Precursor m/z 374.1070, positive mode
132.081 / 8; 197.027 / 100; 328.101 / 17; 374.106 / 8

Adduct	[M+H]+
Formula	C19H19NO5S
Groups	carboxylic acid; amide; sulfone; benzene ring
Smiles	Cc1ccc(S(C)(=O)=O)cc1C(=O)N1Cc2ccccc2CC1C(=O)O
Name	2-(5-methanesulfonyl-2-methylbenzoyl)-1,2,3,4-tetrahydroisoquinoline-3-carboxylic acid
Instrument	Bruker timsTOF Pro 2
Collision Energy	20 eV
Ccs	186.3
